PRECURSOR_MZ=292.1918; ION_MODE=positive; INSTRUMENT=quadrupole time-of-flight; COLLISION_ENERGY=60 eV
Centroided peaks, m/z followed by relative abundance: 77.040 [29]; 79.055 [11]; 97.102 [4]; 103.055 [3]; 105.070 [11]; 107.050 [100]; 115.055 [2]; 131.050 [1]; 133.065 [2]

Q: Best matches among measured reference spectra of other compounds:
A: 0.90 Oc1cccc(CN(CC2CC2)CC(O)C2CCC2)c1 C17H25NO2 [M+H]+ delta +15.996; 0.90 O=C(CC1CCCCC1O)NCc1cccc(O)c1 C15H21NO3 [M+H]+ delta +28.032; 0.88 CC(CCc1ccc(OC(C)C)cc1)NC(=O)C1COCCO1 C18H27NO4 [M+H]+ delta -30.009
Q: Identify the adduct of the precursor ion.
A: [M+H]+
Q: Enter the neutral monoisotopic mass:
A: 291.1834
Q: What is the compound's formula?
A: C17H25NO3
Q: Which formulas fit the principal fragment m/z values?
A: 107.050 C7H7O+; 105.070 C8H9+; 77.040 C6H5+
Q: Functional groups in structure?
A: amide, phenol, alcohol, benzene ring
Q: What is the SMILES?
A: O=C(NC(CO)Cc1ccc(O)cc1)C1CCCCCC1
